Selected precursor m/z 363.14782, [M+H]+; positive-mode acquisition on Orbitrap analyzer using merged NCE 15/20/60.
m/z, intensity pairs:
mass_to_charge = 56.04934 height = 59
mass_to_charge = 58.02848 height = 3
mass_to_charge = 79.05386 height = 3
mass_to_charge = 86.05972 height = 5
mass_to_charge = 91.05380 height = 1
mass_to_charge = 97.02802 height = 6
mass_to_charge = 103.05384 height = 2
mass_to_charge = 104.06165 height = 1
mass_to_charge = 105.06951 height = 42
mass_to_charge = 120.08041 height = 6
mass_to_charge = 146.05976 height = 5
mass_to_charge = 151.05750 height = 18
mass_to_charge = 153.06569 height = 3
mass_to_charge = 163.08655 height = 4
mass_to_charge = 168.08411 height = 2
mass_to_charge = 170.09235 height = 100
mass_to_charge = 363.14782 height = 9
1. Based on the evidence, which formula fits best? C17H22N4O3S
2. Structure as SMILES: Cc1noc(C2OCCC2NC(=O)NCc2cccc(CSC)c2)n1
3. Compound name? rac-3-[(2R,3S)-2-(3-methyl-1,2,4-oxadiazol-5-yl)oxolan-3-yl]-1-({3-[(methylsulfanyl)methyl]phenyl}methyl)urea
